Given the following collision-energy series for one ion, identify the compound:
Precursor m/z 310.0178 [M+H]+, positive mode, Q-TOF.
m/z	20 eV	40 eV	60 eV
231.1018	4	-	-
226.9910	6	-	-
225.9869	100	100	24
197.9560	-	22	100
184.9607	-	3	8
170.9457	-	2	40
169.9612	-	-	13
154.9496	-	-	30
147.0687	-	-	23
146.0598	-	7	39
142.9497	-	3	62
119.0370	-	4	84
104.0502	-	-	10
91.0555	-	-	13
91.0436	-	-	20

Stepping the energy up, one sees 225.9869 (C9H9BrNO+) lose its lead to 197.9560 (C7H5BrNO+).
Fragments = 225.9869 C9H9BrNO+, 197.9560 C7H5BrNO+, 170.9457 C6H4BrO+, 169.9612 C6H5BrN+, 154.9496 C6H4Br+, 147.0687 C9H9NO+, 146.0598 C9H8NO+, 142.9497 C5H4Br+
Formula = C12H12BrN3O2
Smiles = Cc1nnc(CN2CCOc3ccc(Br)cc32)o1
